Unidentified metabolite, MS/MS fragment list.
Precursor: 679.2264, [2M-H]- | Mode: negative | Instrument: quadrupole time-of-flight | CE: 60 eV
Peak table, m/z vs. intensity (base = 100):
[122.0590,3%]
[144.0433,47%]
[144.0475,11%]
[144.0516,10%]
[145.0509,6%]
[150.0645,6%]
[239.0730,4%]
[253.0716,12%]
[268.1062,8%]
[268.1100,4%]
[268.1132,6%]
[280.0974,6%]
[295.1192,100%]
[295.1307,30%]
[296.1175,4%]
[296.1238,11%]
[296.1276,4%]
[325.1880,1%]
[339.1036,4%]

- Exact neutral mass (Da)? 340.1172
- Elemental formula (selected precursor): C34H31N8O8-
- Give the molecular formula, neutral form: C17H16N4O4
- What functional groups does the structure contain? carboxylic acid; amide; benzene ring; pyridine; pyrazole
- SMILES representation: Oc1cc(C(=O)Nc2cnn(C(C)(C)C(=O)O)c2)c2ccccc2n1
